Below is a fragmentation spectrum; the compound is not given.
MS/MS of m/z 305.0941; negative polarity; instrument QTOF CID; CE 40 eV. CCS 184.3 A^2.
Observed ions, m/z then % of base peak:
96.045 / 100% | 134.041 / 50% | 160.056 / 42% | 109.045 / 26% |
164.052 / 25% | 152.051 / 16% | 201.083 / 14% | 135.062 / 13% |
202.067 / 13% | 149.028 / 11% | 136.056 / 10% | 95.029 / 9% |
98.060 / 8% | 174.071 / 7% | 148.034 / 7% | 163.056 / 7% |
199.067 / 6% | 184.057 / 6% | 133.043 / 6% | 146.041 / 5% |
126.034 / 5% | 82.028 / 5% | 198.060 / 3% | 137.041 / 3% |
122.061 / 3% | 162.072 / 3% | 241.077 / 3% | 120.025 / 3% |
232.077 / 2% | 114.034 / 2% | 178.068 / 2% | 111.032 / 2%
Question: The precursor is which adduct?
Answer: [M-H]-
Question: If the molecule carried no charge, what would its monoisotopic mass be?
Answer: 306.1016
Question: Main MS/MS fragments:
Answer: 134.041 C8H5FN-; 109.045 C7H6F-; 96.045 C5H6NO-
Question: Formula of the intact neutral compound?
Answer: C15H15FN2O4
Question: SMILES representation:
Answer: Cc1nc(C)c(C(=O)N(CC(=O)O)Cc2ccc(F)cc2)o1
